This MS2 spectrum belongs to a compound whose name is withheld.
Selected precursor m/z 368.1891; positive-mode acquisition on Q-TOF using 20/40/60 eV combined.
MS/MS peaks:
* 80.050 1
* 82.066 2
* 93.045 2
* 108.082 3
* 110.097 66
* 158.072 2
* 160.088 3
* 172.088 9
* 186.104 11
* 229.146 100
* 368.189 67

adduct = [M+H]+
formula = C20H22FN5O
smiles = CC(C(=O)Nc1cccc(F)c1)N1CCC(c2nnc3ccccn23)CC1
name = N-(3-fluorophenyl)-2-(4-{[1,2,4]triazolo[4,3-a]pyridin-3-yl}piperidin-1-yl)propanamide
